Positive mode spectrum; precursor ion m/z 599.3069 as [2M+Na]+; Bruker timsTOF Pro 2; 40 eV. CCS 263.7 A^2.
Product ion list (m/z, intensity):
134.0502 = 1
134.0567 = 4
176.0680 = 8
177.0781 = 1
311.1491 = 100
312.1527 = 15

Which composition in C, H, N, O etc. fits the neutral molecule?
C15H20N4O2
Compound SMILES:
Cc1cc(C)c(OCC(=O)Nc2nc(C)nn2C)c(C)c1
